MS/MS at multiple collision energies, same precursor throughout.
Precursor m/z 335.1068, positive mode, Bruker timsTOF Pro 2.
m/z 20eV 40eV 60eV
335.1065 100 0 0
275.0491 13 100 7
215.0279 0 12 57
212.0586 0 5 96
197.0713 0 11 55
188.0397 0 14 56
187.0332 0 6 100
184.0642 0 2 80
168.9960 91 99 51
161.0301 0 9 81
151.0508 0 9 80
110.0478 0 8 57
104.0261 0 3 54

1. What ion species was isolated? [M+H]+
2. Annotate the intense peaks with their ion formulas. 275.0491 C13H11N2O3S+; 215.0279 C11H7N2OS+; 212.0586 C12H8N2O2+; 197.0713 C12H9N2O+; 168.9960 C7H5O3S+; 151.0508 C7H7N2O2+; 110.0478 C5H6N2O+; 104.0261 C7H4O+
3. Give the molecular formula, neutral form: C16H18N2O4S
4. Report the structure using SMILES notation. N(C(=O)c1ccccc1S(=O)(=O)C(C)C)c1ccc(OC)nc1
5. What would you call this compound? N-(6-methoxypyridin-3-yl)-2-(propane-2-sulfonyl)benzamide
